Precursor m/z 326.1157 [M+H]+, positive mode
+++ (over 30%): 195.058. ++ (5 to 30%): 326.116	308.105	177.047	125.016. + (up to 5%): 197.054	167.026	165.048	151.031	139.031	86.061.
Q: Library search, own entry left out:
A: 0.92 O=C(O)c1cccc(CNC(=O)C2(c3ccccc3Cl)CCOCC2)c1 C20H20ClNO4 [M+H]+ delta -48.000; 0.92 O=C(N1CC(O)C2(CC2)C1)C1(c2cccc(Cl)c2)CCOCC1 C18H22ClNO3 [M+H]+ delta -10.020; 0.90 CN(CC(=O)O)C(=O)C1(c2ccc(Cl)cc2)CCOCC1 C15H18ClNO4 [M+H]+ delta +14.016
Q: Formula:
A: C16H20ClNO4
Q: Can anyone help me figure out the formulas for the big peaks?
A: 308.105 C16H19ClNO3+; 195.058 C11H12ClO+; 177.047 C11H10Cl+
Q: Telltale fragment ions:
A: 125.016 = chlorobenzyl
Q: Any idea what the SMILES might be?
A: CC(CNC(=O)C1(c2ccccc2Cl)CCOCC1)C(=O)O
Q: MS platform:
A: Bruker timsTOF Pro 2
Q: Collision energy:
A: 20 eV
Q: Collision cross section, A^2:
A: 165.4
